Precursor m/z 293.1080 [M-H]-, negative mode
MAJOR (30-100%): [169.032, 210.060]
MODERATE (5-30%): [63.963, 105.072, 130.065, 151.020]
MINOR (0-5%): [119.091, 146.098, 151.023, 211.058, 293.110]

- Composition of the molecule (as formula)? C13H18N4O2S
- Formula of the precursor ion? C13H17N4O2S-
- Structure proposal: Cc1ccc(C)c(S(=O)(=O)NC(C)c2nncn2C)c1
- Instrument: Bruker timsTOF Pro 2
- CE: 40 eV
- Collision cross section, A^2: 167.1
